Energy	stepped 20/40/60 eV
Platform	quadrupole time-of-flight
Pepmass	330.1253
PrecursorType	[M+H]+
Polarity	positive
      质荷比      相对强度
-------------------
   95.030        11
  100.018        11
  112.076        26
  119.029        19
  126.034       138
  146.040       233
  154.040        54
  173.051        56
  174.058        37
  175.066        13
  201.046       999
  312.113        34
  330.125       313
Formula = C17H16FN3O3
Smiles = CC1CN(C(=O)c2ccc(-c3cncnc3)cc2F)CC1C(=O)O
